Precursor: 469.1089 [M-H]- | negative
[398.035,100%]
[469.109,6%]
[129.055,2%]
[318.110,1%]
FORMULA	C20H23BrN8O
CLASS	N-phenylureas
SMILES	O=C(Nc1cccc(Nc2ncc(Br)c(NCCc3cnc[nH]3)n2)c1)N1CCCC1
INSTRUMENT	Orbitrap ID-X
COLLISION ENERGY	NCE 15%
